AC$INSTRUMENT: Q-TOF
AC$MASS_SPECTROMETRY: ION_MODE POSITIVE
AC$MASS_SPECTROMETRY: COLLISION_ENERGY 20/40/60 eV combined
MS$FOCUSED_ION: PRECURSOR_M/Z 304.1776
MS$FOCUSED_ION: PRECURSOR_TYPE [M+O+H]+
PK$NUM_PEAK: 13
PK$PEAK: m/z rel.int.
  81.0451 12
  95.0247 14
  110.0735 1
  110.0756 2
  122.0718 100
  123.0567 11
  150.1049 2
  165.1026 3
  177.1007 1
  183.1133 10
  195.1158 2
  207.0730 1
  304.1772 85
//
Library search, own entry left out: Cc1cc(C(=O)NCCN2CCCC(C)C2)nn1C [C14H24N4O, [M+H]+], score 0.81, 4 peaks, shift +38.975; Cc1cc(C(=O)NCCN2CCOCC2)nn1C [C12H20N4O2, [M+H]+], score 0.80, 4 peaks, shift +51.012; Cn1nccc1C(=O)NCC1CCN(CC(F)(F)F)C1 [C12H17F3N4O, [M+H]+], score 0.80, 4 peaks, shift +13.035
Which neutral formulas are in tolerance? C12H22FN5O2 (-1.2 ppm), C7H23ClFN9 (+1.8 ppm), C15H21N5O (+2.8 ppm), C14H25NO5 (+7.4 ppm); 10 CHNOPSFCl formulas within 10 ppm
Formula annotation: C15H21N5O
To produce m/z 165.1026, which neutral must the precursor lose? C6H9N3O
Connectivity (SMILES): CCn1cc(C2OCCC2CNc2ccnc(C)n2)cn1
